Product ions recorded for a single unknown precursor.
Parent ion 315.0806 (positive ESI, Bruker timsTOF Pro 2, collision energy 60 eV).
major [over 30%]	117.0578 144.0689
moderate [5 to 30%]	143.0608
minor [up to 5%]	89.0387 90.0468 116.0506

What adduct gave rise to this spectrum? [M+H]+
Assigned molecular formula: C16H14N2O3S
What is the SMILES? COc1cccc(S(=O)(=O)Nc2cccc3cccnc23)c1
